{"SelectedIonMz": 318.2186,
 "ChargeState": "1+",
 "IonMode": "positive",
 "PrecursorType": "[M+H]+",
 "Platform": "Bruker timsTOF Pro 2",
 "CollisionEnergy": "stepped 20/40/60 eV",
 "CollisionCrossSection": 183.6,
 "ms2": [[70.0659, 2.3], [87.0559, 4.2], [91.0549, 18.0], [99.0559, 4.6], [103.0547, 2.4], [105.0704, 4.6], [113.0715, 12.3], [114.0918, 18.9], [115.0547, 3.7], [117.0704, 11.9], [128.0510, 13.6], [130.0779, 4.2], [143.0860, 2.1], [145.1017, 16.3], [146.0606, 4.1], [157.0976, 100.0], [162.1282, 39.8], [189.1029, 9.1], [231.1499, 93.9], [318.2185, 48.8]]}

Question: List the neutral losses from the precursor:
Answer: C4H9NO (morpholine) to 231.1499
Question: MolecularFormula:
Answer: C18H27N3O2
Question: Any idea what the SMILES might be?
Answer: CC1CC(c2ccccc2)CN1C(=O)NCCN1CCOCC1
